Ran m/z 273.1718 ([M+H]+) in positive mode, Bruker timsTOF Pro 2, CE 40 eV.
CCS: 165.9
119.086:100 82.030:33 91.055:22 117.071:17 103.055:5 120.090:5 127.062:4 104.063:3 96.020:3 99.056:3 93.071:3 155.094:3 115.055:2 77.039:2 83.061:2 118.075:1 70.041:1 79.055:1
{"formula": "C15H20N4O", "smiles": "CCn1nncc1C(=O)N(C)C(C)c1ccc(C)cc1", "name": "1-ethyl-N-methyl-N-[1-(4-methylphenyl)ethyl]-1H-1,2,3-triazole-5-carboxamide"}
